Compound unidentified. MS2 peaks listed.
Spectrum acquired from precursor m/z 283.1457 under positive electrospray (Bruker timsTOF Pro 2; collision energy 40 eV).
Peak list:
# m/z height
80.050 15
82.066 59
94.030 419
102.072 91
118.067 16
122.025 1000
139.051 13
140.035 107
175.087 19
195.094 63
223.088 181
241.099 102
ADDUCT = [M+H]+
NEUTRAL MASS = 282.1380
PRECURSOR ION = C14H20FN2O3+
FRAGMENTS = 241.099 C11H14FN2O3+, 223.088 C11H12FN2O2+, 102.072 C5H9FN+
FORMULA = C14H19FN2O3
RDBE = 6
GROUPS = amide, alcohol, pyridine, pyrrolidine
SMILES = CC(C)Oc1cc(C(=O)N2CC(F)CC2CO)ccn1
